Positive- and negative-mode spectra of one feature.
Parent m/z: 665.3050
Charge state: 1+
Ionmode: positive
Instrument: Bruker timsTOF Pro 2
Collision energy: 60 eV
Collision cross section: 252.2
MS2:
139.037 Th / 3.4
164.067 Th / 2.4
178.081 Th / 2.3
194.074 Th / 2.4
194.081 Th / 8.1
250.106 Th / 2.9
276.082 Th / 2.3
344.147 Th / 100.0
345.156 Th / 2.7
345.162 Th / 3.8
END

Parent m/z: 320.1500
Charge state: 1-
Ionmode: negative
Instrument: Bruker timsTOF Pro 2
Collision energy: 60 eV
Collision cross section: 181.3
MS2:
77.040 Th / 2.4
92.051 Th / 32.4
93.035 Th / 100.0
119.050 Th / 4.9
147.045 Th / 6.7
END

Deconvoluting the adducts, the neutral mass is 321.1579 from 665.3050 as [2M+Na]+; 321.1573 from 320.1500 as [M-H]-.
- Formula: C17H23NO5
- Fragment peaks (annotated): from the [2M+Na]+ precursor, 344.147 C17H23NNaO5+; 194.081 C10H12NO3+; 139.037 C5H8NaO3+
- Inferred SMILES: COCC1(C(=O)O)CCN(C(=O)C(C)Oc2ccccc2)CC1
- Name: 4-(methoxymethyl)-1-(2-phenoxypropanoyl)piperidine-4-carboxylic acid
